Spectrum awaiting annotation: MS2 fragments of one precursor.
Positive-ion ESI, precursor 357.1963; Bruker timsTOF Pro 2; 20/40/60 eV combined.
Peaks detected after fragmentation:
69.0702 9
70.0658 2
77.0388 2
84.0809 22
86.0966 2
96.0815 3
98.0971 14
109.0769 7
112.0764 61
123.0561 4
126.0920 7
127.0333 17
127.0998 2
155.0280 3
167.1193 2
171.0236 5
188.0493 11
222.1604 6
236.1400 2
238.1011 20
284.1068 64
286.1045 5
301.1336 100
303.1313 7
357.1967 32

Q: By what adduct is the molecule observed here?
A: [M+H]+
Q: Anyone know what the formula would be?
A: C16H28N4O3S
Q: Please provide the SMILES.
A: Cc1nn(CC(=O)N2CCCCC2)c(C)c1S(=O)(=O)NC(C)(C)C
